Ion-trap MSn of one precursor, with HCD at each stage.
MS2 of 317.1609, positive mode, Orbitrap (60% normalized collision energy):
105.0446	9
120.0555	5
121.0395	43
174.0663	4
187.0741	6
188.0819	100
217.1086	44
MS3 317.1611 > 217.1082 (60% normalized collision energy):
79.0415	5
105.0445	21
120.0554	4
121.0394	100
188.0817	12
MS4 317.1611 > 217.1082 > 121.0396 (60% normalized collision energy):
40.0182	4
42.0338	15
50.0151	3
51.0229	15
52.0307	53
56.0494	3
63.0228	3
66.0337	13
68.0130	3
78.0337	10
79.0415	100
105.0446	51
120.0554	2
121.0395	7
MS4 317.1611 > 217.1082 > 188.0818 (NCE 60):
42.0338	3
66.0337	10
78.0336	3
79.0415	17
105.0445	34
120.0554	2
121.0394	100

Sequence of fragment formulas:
C16H21N4O3+ -(C5H8O2)-> C11H13N4O+ -(C5H8N2)-> C6H5N2O+
C16H21N4O3+ -(C5H8O2)-> C11H13N4O+ -(CH3N)-> C10H10N3O+
1. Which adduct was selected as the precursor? [M+H]+
2. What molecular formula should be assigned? C16H20N4O3
3. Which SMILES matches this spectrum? n1c(-c2ccncc2)noc1CC1CN(C(=O)OC(C)(C)C)C1
